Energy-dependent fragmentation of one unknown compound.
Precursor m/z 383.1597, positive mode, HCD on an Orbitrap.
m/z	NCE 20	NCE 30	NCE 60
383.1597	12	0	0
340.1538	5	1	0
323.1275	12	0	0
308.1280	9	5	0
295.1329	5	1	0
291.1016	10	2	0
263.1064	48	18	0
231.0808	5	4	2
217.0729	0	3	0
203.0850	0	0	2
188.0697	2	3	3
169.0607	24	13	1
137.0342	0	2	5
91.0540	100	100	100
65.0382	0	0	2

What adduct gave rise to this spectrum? [M+H]+
Label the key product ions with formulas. 323.1275 C20H19O4+, 263.1064 C18H15O2+, 169.0607 C7H9N2O3+, 91.0540 C7H7+
Which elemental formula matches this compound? C21H22N2O5
Suggested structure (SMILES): COC(=O)C1=C(C)NC(=O)NC1c1ccc(OCc2ccccc2)c(OC)c1
